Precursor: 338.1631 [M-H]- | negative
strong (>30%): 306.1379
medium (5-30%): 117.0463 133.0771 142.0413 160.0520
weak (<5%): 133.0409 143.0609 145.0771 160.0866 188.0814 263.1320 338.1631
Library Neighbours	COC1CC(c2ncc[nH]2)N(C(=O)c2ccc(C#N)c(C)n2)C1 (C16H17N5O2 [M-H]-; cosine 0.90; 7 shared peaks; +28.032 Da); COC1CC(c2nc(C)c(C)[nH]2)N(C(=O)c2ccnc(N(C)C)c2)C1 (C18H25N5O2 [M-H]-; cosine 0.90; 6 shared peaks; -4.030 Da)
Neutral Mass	339.1695
Formula	C18H21N5O2
Fragments	306.1379 C17H16N5O-; 160.0520 C8H6N3O-; 142.0413 C8H4N3-; 133.0771 C8H9N2-; 117.0463 C7H5N2-
Neutral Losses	CH4O (methanol) to 306.1379
Smiles	COC1CC(c2nc(C)c(C)[nH]2)N(C(=O)c2cc(C)c(C#N)cn2)C1
Instrument	Bruker timsTOF Pro 2
Collision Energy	20/40/60 eV combined
Ccs	179.1
